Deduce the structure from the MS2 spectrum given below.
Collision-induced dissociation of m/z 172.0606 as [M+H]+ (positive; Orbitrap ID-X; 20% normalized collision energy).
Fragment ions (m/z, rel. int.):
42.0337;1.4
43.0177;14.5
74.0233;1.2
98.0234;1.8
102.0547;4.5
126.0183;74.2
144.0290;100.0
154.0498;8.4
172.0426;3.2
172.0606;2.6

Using [M+H]+, the arithmetic 172.0606 - 1.0073 gives 171.0533 Da for M.
Searched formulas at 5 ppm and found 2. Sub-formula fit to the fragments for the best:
C7H9NO4 +1.0 ppm, 100%
C5H11F2NOS +2.2 ppm, 96%
For C7H9NO4, m/z 98.0234 corresponds to C4H4NO2+; C5H11F2NOS offers no such fragment.
Fragment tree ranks C7H9NO4 first (+1.0 ppm, RDBE 4).
Fragment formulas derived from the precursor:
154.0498 C7H8NO3+, loss of water (H2O)
144.0290 C5H6NO4+, loss of ethylene (C2H4)
126.0183 C5H4NO3+, loss of ethanol (C2H6O)
43.0177 C2H3O+, loss of C5H7NO3
Substructure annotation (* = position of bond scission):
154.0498 *C(=O)c1nc(C)oc1OCC
144.0290 *Oc1oc(C)nc1C(=O)O
126.0183 *c1oc(C)nc1C(=O)O
The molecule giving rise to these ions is CCOc1oc(C)nc1C(=O)O (C7H9NO4).
